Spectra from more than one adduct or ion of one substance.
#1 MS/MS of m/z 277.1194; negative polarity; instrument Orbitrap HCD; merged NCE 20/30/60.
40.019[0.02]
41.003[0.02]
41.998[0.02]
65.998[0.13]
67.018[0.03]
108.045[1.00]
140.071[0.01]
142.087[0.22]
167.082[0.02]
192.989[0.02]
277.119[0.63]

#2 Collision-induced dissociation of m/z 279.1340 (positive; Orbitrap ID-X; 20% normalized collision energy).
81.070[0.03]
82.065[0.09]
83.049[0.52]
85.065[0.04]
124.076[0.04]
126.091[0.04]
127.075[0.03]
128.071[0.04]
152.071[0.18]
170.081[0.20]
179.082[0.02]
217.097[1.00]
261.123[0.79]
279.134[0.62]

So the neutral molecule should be 278.1267 from 277.1194 as [M-H]-; 278.1267 from 279.1340 as [M+H]+.
Which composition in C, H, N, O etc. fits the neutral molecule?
C14H18N2O4
Key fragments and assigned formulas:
from the [M-H]- precursor, 142.087 C7H12NO2-; 108.045 C6H6NO-; 65.998 C3NO-
Inferred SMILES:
O=C(O)CC1CCN(C(=O)c2cc(C3CC3)on2)CC1
